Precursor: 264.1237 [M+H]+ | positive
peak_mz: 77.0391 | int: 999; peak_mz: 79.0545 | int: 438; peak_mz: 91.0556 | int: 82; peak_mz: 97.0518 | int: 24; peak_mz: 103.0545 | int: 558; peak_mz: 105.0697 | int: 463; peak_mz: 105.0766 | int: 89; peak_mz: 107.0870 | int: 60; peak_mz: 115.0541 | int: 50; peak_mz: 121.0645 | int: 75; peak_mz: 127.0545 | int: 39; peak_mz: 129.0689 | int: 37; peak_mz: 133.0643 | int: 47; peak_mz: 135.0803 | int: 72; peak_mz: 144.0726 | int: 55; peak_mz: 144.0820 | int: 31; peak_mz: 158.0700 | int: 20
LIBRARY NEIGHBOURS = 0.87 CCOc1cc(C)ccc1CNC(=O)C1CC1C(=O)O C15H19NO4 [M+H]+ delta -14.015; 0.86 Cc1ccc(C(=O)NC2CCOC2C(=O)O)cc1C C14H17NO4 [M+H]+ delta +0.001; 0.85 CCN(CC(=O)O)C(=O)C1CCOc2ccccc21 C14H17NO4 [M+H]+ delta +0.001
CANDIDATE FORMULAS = C11H18FNO5 (-1.8 ppm), C14H17NO4 (+2.5 ppm), C14H18ClN3 (-9.5 ppm); 15 CHNOPSFCl formulas within 10 ppm
FORMULA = C14H17NO4
DIAGNOSTIC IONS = 77.0391 = phenyl
SMILES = Cc1ccc(C)c(OCC(=O)NC2(C(=O)O)CC2)c1
INSTRUMENT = Bruker timsTOF Pro 2
COLLISION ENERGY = 60 eV
CCS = 161.3
